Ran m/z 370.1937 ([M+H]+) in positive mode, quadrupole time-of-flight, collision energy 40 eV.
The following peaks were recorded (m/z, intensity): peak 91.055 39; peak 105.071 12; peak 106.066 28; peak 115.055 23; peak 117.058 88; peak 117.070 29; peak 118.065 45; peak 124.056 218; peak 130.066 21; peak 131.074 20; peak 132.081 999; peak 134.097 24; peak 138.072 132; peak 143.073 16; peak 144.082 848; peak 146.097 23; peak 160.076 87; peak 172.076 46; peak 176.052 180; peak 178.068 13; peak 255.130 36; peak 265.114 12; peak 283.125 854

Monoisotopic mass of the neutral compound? 369.1853. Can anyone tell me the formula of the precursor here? C21H25FN3O2+. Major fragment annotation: 283.125 C17H16FN2O+, 176.052 C10H7FNO+, 138.072 C8H9FN+, 132.081 C9H10N+, 124.056 C7H7FN+. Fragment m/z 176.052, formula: C10H7FNO+. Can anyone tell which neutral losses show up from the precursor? C4H9NO (morpholine) to 283.125. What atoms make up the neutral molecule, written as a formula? C21H24FN3O2. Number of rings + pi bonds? 11. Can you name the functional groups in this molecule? lactam, tertiary amine, aniline nitrogen, benzene ring, morpholine, aryl fluoride. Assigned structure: O=C1C(Nc2ccccc2CN2CCOCC2)CCN1c1ccccc1F.
